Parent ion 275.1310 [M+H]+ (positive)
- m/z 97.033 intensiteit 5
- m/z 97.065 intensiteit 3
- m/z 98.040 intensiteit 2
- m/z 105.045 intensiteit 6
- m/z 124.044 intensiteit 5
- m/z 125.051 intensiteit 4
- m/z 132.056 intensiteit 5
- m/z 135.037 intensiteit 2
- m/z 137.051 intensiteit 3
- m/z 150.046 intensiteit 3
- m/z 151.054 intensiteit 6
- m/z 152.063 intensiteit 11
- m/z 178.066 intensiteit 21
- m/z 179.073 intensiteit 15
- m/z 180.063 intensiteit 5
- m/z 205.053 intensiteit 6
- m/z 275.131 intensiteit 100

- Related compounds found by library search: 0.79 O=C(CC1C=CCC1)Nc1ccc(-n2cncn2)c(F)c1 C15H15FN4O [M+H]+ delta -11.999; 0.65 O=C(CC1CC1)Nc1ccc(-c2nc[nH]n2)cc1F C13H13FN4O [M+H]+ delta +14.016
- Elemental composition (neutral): C14H15FN4O
- Fragment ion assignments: 205.053 C9H6FN4O+; 179.073 C8H8FN4+; 97.065 C6H9O+
- For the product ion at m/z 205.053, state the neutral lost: C5H10
- Structural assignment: c1cc(-n2cncn2)c(F)cc1NC(=O)C1CC1(C)C
- Substance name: (1S)-N-[3-fluoro-4-(1H-1,2,4-triazol-1-yl)phenyl]-2,2-dimethylcyclopropane-1-carboxamide
- Instrument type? Bruker timsTOF Pro 2
- Energy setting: stepped 20/40/60 eV
- Collision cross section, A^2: 173.6
